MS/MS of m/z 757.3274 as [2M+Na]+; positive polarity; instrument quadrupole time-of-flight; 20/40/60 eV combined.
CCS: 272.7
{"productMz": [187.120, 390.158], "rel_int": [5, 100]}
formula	C21H22FN3O2
